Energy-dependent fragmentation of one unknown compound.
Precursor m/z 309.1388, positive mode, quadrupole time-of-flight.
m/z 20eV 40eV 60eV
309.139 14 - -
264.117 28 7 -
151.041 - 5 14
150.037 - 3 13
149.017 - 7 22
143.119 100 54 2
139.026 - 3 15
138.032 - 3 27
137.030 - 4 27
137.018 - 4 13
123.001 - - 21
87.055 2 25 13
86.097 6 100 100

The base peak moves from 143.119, C7H15N2O+, at the lowest energy to 86.097, C5H12N+, at the highest.
By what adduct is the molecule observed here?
[M+H]+
Candidate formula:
C14H20N4O2S
Putative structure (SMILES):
CC(C)CN(CCC(=O)Nc1sccc1C#N)CC(N)=O
